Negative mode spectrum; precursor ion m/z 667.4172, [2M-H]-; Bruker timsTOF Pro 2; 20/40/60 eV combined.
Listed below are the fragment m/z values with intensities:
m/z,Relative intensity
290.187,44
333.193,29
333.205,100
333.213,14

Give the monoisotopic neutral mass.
334.2117
Elemental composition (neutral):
C16H26N6O2
Annotation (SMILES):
O=C(CC1CCCCC1)NC1CCC(C(=O)Nc2nnn[nH]2)CC1
